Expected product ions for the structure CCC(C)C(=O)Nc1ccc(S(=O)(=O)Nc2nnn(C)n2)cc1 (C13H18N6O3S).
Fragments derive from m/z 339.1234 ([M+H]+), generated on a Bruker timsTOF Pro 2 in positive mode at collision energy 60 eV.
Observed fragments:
65.0395 / 9; 66.0475 / 2; 77.0391 / 3; 80.0502 / 13; 92.0503 / 60; 93.0580 / 100; 106.0661 / 4; 108.0450 / 68; 112.0218 / 3; 118.0659 / 9; 132.0811 / 7; 140.0174 / 41; 146.0608 / 5; 147.0682 / 6; 148.0751 / 3; 177.1147 / 4
